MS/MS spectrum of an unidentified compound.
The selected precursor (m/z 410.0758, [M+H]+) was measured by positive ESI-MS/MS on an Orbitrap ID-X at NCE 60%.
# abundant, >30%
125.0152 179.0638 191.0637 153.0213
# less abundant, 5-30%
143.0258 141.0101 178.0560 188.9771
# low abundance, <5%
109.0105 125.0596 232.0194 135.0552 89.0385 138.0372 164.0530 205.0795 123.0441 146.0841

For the [M+H]+ case the neutral comes to 410.0758 - 1.0073 = 409.0685 Da.
formula_candidates=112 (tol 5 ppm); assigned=C18H20ClN3O2S2; error=-0.1 ppm; rdbe=10
Explained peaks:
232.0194 C9H11ClNO2S+, loss of C9H10N2S
191.0637 C10H11N2S+, loss of C8H10ClNO2S
188.9771 C7H6ClO2S+, loss of C11H15N3S
179.0638 C9H11N2S+, loss of C9H10ClNO2S
178.0560 C9H10N2S+, loss of C9H11ClNO2S
125.0152 C7H6Cl+, loss of C11H15N3O2S2; chlorobenzyl
109.0105 C6H5S+, loss of C12H16ClN3O2S
The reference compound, c1(C)c(-c2ccsc2)c(C)nn1CCNS(=O)(=O)c1cccc(Cl)c1C, has the formula C18H20ClN3O2S2.
